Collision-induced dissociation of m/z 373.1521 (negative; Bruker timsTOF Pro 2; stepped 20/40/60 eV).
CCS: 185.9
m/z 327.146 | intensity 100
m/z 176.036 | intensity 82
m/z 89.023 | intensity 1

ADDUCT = [M+HCOO]-
NEUTRAL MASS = 328.1535
CANDIDATE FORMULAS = C9H22ClFN8O2 (+0.2 ppm), C17H20N4O3 (+1.1 ppm), C11H25ClN4O5 (+7.8 ppm), C9H21FN6O6 (+9.9 ppm); 46 CHNOPSFCl formulas within 10 ppm
FORMULA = C17H20N4O3
FRAGMENTS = 327.146 C17H19N4O3-; 176.036 C9H6NO3-
GROUPS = amide, benzene ring, piperidine, pyrazole
SMILES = NC(=O)c1cccc(OCC(=O)N2CCCC(n3cccn3)C2)c1
